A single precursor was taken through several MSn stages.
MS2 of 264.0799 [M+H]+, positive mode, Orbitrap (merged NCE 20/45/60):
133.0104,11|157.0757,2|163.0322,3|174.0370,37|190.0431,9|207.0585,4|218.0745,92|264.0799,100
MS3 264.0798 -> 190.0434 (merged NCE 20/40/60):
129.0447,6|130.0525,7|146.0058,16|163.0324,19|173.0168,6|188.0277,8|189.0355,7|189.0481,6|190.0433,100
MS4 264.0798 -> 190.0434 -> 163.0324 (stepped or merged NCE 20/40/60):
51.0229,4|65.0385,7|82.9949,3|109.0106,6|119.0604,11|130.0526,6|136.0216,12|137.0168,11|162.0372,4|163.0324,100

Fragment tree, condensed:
C12H14N3O2S+ -(C3H6O2)-> C9H8N3S+ -(CHN)-> C8H7N2S+
1. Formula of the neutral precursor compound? C12H13N3O2S
2. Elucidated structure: O=C(O)CNc1ncnc2sc3c(c12)CCCC3
